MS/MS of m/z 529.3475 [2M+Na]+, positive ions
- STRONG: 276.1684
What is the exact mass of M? 253.1790. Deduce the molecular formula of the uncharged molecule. C13H23N3O2. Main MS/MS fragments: 276.1684 C13H23N3NaO2+. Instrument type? Bruker timsTOF Pro 2. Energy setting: 20 eV. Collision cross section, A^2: 227.9.
